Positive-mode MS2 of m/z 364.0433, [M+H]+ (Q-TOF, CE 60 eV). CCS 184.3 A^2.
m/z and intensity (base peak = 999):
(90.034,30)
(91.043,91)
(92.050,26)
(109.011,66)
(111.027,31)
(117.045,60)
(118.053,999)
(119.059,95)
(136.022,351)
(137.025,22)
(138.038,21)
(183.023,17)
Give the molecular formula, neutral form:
C15H13N3O4S2
Formula, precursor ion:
C15H14N3O4S2+
Elucidated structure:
Cc1ncc(S(=O)(=O)N2CCc3sccc3C2C(=O)O)cc1C#N
